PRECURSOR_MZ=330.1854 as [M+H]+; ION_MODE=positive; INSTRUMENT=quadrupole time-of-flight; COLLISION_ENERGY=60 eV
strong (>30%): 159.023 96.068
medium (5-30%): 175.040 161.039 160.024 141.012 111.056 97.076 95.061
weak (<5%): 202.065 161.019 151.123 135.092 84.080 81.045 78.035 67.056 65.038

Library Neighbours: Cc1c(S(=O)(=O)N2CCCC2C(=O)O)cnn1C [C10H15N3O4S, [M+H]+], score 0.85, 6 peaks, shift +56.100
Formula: C15H27N3O3S
Fragments: 141.012 C5H5N2OS+, 97.076 C5H9N2+, 96.068 C5H8N2+, 95.061 C5H7N2+, 65.038 C5H5+
Groups: sulfonamide; morpholine; pyrazole
Name: 4-[(1-tert-butyl-3,5-dimethyl-1H-pyrazol-4-yl)sulfonyl]-3,3-dimethylmorpholine
Smiles: Cc1nn(C(C)(C)C)c(C)c1S(=O)(=O)N1CCOCC1(C)C
